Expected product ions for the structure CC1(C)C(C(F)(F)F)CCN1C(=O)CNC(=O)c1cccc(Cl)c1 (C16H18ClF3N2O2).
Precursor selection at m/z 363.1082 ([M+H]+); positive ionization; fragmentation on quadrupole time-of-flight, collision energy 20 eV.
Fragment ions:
138.9949:9[C7H4ClO+] 168.0218:14 168.1002:100[C7H13F3N+] 196.0167:29[C9H7ClNO2+] 363.1085:8[C16H19ClF3N2O2+]
CCS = 182.5
